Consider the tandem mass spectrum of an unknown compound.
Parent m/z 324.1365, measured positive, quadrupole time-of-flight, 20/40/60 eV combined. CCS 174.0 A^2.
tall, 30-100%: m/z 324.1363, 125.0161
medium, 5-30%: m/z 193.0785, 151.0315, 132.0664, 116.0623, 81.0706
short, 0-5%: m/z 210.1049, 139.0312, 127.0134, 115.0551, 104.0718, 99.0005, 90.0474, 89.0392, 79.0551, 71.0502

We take [M+H]+, so the intact neutral weighs 324.1365 - 1.0073 = 323.1292 Da.
Of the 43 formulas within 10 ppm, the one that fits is C17H22ClNO3 (+1.2 ppm, RDBE 7).
MS2 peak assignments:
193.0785 C12H14Cl+, loss of C5H9NO3
151.0315 C9H8Cl+, loss of C8H15NO3
132.0664 C5H10NO3+, loss of C12H13Cl
125.0161 C7H6Cl+, loss of C10H17NO3; chlorobenzyl
116.0623 C9H8+, loss of C8H15ClNO3
Cleavage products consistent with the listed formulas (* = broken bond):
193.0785 *C1CCCC(c2cccc(Cl)c2)C1
132.0664 *NC(=O)C1(O)CCOC1
125.0161 *C(*)c1cccc(Cl)c1
The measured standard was N-[3-(3-chlorophenyl)cyclohexyl]-3-hydroxyoxolane-3-carboxamide (C17H22ClNO3), SMILES C1CC(NC(=O)C2(O)CCOC2)CC(c2cccc(Cl)c2)C1.
